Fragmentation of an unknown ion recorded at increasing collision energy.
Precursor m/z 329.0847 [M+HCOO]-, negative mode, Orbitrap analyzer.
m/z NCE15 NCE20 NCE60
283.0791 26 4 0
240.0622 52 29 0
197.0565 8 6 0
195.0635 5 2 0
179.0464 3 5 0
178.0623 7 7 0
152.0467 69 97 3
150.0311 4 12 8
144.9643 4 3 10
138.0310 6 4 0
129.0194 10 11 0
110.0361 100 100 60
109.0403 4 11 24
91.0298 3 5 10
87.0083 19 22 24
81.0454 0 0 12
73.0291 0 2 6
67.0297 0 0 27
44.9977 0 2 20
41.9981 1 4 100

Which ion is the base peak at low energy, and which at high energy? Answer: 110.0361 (C4H4N3O-) and 41.9981 (CNO-), respectively.
FRAGMENTS: 283.0791 C9H11N6O5-, 240.0622 C9H10N3O5-, 152.0467 C6H6N3O2-, 150.0311 C6H4N3O2-, 129.0194 C5H5O4-, 110.0361 C4H4N3O-, 109.0403 C5H5N2O-, 91.0298 C5H3N2-
FORMULA: C9H12N6O5
CLASS: Organooxygen compounds / Carbohydrates and carbohydrate conjugates
SMILES: [N-]=[N+]=NC1(CO)OC(n2ccc(N)nc2=O)C(O)C1O
NAME: 4'-Azidocytidine
